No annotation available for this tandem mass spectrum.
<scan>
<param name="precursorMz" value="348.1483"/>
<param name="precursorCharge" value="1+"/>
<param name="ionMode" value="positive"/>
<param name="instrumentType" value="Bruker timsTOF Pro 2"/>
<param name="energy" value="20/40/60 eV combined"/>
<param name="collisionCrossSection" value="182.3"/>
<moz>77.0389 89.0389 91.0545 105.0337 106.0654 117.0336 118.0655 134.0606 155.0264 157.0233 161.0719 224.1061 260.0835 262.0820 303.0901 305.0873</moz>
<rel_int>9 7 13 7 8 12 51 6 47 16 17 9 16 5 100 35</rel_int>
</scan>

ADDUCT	[M+H]+
FORMULA	C18H22ClN3O2
GROUPS	amide, methoxy, tertiary amine, aniline nitrogen, benzene ring, aryl chloride
SMILES	COc1ccc(CNc2cc(C(N)=O)ccc2CN(C)C)cc1Cl
